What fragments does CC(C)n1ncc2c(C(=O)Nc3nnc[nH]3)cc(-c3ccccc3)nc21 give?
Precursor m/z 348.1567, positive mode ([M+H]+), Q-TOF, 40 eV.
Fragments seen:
104.0495|5, 141.0704|2, 168.0812|10, 194.0723|62 C12H8N3+, 196.0867|75 C12H10N3+, 209.0838|2 C12H9N4+, 222.0669|35 C13H8N3O+, 223.1010|2, 236.1193|38 C15H14N3+, 250.1082|11, 251.0885|2, 264.0867|15, 278.1140|17 C14H12N7+, 288.0997|41 C15H10N7+, 306.1096|100 C15H12N7O+, 330.1469|9 C18H16N7+
CCS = 188.2
